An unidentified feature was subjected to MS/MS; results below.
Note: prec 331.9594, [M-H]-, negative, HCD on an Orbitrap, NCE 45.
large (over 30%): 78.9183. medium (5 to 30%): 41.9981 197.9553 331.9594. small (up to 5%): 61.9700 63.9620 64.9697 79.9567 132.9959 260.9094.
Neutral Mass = 332.9670
Precursor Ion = C11H11BrNO4S-
Fragments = 197.9553 C7H5BrNO-; 78.9183 Br-; 41.9981 CNO-
Diagnostic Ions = 78.9183 = bromide, 41.9981 = cyanate
Formula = C11H12BrNO4S
Rdbe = 6
Groups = amide, sulfonamide, benzene ring, aryl bromide
Smiles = O=C(NS(=O)(=O)C1CCOC1)c1ccc(Br)cc1
